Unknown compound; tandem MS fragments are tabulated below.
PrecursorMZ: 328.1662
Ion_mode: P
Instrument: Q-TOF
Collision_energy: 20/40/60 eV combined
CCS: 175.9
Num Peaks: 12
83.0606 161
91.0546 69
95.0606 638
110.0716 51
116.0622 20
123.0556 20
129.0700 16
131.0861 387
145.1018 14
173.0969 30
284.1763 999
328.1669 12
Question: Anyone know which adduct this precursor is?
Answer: [M+H]+
Question: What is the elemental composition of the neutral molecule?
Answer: C18H21N3O3
Question: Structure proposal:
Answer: Cn1nccc1C(NC(=O)CC1CCCc2ccccc21)C(=O)O
Question: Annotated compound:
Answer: 2-(1-methyl-1H-pyrazol-5-yl)-2-[2-(1,2,3,4-tetrahydronaphthalen-1-yl)acetamido]acetic acid
